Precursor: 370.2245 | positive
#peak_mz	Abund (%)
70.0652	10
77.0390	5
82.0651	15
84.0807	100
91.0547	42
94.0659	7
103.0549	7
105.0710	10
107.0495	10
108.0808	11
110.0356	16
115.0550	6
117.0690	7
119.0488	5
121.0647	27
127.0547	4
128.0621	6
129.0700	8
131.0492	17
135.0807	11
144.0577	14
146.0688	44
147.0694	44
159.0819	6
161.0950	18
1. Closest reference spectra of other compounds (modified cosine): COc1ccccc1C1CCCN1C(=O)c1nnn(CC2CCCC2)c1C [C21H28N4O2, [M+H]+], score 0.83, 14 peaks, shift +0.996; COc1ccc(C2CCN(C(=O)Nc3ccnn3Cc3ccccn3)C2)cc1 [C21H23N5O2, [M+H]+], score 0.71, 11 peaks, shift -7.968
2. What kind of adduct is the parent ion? [M+H]+
3. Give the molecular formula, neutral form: C20H27N5O2
4. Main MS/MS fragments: 161.0950 C11H13O+; 131.0492 C9H7O+; 121.0647 C8H9O+; 91.0547 C7H7+; 84.0807 C5H10N+
5. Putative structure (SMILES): COc1ccccc1C1CCCN1C(=O)c1nnn(C2CCNCC2)c1C
6. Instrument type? Bruker timsTOF Pro 2
7. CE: 60 eV
8. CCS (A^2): 191.9
